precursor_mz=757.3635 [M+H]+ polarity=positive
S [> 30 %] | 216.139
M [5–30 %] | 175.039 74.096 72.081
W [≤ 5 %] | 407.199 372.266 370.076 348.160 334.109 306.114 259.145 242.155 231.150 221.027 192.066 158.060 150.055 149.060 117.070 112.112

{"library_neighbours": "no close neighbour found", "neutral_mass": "756.3557", "formula": "C42H52N4O7S", "fragments": "216.139 C14H18NO+; 175.039 C10H7O3+; 72.081 C4H10N+", "class": "Peptidomimetics / Hybrid peptides", "groups": "amide; methoxy; tertiary amine; sulfonamide; benzene ring; piperidine", "smiles": "COc1ccc2cc(S(=O)(=O)NC(CC(=O)NC(Cc3ccc(CN4C(C)CCCC4C)cc3)C(=O)N(C)C(C)C)c3ccc4c(c3)OCO4)ccc2c1", "instrument": "Orbitrap ID-X", "collision_energy": "30% (normalized)"}
